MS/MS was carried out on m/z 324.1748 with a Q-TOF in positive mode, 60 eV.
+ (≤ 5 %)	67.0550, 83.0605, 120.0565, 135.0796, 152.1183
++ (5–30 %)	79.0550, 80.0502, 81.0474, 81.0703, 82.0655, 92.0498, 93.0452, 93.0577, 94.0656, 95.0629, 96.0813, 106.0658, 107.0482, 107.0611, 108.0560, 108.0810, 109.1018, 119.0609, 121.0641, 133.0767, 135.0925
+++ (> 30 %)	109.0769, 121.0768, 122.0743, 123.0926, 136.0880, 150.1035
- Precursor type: [M+H]+
- Calculate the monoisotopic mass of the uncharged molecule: 323.1667
- Proposed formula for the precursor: C16H26N3O2S+
- For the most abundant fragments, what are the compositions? 150.1035 C8H12N3+; 136.0880 C7H10N3+; 123.0926 C7H11N2+
- Which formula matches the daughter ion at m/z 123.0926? C7H11N2+
- Which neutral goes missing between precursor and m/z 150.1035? C8H14O2S
- Chemical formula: C16H25N3O2S
- Double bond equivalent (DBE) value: 6
- functional_groups: sulfonamide, pyrazole
- Structure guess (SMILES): Cn1ncc2c1CCCN(S(=O)(=O)CC13CCC(CC1)C3)C2
